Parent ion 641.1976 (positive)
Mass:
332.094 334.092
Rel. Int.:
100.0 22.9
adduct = [2M+Na]+
formula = C15H17ClFN3O
instrument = Bruker timsTOF Pro 2
collision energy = 40 eV
ccs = 259.3
